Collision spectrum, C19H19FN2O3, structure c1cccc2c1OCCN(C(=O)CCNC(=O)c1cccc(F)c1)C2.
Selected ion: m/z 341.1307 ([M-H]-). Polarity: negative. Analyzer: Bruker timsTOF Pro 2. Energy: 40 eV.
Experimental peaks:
96.046:7 96.048:10 138.036:100 148.076:2 164.051:3
Collision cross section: 177.3
